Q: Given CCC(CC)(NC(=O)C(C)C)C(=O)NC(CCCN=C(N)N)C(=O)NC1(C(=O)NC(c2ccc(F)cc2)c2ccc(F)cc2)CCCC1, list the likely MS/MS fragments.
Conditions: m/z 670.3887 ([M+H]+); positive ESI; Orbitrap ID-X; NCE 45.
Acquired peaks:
> 70.0648 20
> 84.0806 16
> 86.0961 39
> 112.0867 13
> 156.1382 25
> 184.1334 19
> 203.0668 100
> 253.1664 7
